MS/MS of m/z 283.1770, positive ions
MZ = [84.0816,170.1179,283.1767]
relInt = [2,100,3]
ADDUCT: [M+H]+
FORMULA: C13H22N4O3
RDBE: 5
SMILES: CN(C)c1noc(CN2CC(C)OC3(CCOC3)C2)n1
NAME: N,N-dimethyl-5-({7-methyl-2,6-dioxa-9-azaspiro[4.5]decan-9-yl}methyl)-1,2,4-oxadiazol-3-amine
INSTRUMENT: Bruker timsTOF Pro 2
COLLISION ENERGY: 20 eV
